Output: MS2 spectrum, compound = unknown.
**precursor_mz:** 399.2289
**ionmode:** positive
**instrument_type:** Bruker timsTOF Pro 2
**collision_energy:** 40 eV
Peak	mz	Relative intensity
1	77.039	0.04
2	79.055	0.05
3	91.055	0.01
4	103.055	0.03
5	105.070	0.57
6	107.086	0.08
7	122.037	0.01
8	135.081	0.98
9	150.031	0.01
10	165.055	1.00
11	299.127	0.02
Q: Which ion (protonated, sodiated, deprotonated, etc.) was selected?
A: [M+H]+
Q: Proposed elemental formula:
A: C23H30N2O4
Q: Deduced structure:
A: COc1ccc(C(=O)N2CCCN(Cc3cc(C)ccc3OC)CC2)c(OC)c1
